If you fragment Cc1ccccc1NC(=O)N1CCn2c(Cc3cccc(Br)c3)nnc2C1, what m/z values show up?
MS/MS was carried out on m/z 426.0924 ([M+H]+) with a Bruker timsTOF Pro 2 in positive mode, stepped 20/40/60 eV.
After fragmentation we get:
143.073 10
168.965 29 C7H6Br+
171.080 8
185.096 3
195.976 10
197.095 3
237.998 7 C9H9BrN3+
240.101 5 C13H12N4O+
249.997 25 C10H9BrN3+
266.012 3
291.024 6 C12H12BrN4+
293.038 49 C12H14BrN4+
319.019 7 C13H12BrN4O+
426.093 100 C20H21BrN5O+
CCS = 198.2
